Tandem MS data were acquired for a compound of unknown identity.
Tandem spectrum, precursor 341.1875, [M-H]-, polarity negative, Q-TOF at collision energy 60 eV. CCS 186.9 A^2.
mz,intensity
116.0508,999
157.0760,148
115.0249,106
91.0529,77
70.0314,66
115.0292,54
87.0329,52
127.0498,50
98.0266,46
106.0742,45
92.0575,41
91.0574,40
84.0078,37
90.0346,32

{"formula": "C20H26N2O3", "smiles": "COCC(O)CNC(=O)NC(c1ccccc1C)c1ccccc1C"}
